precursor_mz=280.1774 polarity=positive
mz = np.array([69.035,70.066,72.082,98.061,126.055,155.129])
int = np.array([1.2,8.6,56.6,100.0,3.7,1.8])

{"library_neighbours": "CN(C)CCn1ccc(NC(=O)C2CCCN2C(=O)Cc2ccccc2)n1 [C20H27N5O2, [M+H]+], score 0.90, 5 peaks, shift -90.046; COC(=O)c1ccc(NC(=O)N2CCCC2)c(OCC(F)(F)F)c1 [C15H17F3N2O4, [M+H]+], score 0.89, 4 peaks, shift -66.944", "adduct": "[M+H]+", "formula": "C13H21N5O2", "fragments": "126.055 C6H8NO2+, 98.061 C5H8NO+, 72.082 C4H10N+, 70.066 C4H8N+", "diagnostic_ions": "70.066 = pyrrolinium (proline/pyrrolidine immonium)", "smiles": "CN(C)CCn1ccc(NC(=O)CN2CCCC2=O)n1", "instrument": "Bruker timsTOF Pro 2", "collision_energy": "40 eV", "ccs": "164.8"}
